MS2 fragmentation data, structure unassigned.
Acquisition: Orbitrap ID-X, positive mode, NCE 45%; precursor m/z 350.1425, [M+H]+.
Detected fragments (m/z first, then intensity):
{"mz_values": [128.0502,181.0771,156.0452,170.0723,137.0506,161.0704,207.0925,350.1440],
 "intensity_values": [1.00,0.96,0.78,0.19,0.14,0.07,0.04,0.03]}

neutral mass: 349.1350
precursor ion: C16H18F2N5O2+
fragments: 207.0925 C11H12FN2O+, 181.0771 C9H10FN2O+, 170.0723 C7H9FN3O+, 161.0704 C9H9N2O+, 137.0506 C7H6FN2+
formula: C16H17F2N5O2
rdbe: 10
groups: amide; pyridine; piperazine; pyrimidine; aryl fluoride
smiles: Cc1cc(C(=O)N2CCN(c3nc(C)c(F)c(=O)[nH]3)CC2)ncc1F
